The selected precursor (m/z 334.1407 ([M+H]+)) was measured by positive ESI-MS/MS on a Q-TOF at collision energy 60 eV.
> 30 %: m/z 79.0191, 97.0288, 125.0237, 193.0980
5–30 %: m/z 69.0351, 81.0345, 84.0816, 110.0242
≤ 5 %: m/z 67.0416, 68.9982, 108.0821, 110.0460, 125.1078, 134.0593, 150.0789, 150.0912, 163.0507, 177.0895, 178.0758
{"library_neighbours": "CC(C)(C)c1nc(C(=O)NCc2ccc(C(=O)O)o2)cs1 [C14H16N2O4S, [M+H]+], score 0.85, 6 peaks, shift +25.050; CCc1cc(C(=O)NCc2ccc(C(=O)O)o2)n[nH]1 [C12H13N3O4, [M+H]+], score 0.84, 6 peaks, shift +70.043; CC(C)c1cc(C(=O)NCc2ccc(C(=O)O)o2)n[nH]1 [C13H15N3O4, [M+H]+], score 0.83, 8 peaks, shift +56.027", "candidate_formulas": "C12H26F2NO3PS (-1.5 ppm), C22H17F2N (+1.6 ppm), C16H19N3O5 (+2.9 ppm), C14H24FN3OS2 (-3.2 ppm), C11H17F2N7O3 (-8.0 ppm); 52 CHNOPSFCl formulas within 10 ppm", "formula": "C16H19N3O5", "fragments": "125.0237 C6H5O3+, 97.0288 C5H5O2+, 79.0191 C5H3O+", "smiles": "Cc1nc(C(C)(C)C)[nH]c(=O)c1C(=O)NCc1ccc(C(=O)O)o1"}
